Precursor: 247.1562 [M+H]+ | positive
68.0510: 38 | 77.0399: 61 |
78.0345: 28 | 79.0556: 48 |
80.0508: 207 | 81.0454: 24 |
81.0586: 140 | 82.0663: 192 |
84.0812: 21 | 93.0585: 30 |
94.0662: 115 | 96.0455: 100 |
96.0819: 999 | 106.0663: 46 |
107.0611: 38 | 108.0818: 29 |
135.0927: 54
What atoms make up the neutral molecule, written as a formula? C13H18N4O. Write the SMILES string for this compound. C1CCC(Cn2cccn2)N1Cc1cc(C)on1. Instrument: Bruker timsTOF Pro 2. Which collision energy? 60 eV. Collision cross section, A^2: 153.6.
